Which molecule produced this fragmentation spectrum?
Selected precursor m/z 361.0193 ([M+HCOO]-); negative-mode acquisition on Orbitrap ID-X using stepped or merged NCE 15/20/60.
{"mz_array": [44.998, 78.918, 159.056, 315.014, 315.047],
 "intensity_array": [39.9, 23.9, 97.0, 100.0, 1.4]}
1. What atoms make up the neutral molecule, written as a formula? C15H13BrN2O
2. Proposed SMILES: c1(C2(C)NC(=O)c3ccccc3N2)ccc(Br)cc1
